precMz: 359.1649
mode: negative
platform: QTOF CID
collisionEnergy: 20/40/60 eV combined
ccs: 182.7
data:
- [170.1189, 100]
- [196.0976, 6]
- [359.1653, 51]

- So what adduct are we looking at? [M-H]-
- Mass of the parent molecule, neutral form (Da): 360.1719
- Which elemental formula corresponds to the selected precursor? C16H27N2O5S-
- Major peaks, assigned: 196.0976 C10H14NO3-, 170.1189 C9H16NO2-
- What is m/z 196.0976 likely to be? C10H14NO3-
- Neutral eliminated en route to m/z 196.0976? C6H13NO2S
- Elemental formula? C16H28N2O5S
- double_bond_equivalents: 4
- Which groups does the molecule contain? carboxylic acid; sulfone; urea
- Structure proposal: CC(NC(=O)NCC1CCCCS1(=O)=O)C1CC(C(=O)O)C1(C)C
